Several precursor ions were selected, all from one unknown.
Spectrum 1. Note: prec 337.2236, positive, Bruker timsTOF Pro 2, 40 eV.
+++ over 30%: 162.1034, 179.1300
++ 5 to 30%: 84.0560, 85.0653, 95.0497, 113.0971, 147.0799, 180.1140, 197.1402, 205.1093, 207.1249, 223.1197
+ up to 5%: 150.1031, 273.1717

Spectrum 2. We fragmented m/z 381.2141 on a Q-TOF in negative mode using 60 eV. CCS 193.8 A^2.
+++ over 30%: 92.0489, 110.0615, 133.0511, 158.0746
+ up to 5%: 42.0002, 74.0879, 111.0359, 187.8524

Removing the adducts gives 336.2163 from 337.2236 as [M+H]+, 336.2159 from 381.2141 as [M+HCOO]-.
FORMULA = C17H28N4O3
FRAGMENTS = from the [M+HCOO]- precursor, 110.0615 C6H8NO-, 92.0489 C6H6N-
SMILES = CCOC1(C(=O)NCC2CC(c3nncn3C)CC2O)CCCC1
